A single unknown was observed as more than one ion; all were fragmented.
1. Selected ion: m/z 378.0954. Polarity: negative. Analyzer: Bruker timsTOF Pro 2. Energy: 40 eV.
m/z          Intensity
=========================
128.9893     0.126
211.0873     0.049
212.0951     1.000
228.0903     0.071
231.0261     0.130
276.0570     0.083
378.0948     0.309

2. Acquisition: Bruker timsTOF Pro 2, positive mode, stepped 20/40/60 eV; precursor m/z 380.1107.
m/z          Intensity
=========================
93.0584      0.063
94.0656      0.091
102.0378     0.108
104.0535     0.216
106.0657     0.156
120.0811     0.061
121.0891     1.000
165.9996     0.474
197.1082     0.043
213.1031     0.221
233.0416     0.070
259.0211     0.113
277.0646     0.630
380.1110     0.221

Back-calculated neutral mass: 379.1027 from 378.0954 as [M-H]-, 379.1034 from 380.1107 as [M+H]+.
Question: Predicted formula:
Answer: C17H21N3O3S2
Question: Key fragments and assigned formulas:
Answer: from the [M-H]- precursor, 231.0261 C8H11N2O2S2-, 212.0951 C13H12N2O-, 211.0873 C13H11N2O-, 128.9893 C4H3NO2S-
Question: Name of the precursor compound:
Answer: N-(3-ethylphenyl)-4-(thiomorpholine-4-sulfonyl)-1H-pyrrole-2-carboxamide
Question: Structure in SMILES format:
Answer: C1CN(S(=O)(=O)c2c[nH]c(C(=O)Nc3cccc(CC)c3)c2)CCS1
